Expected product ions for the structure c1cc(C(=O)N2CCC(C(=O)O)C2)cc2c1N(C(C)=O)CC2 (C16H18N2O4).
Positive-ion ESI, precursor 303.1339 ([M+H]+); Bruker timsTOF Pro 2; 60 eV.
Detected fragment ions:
{91.055, 162} [C7H7+], {117.058, 272} [C8H7N+], {118.066, 999} [C8H8N+], {146.060, 979} [C9H8NO+].
Collision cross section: 171.5
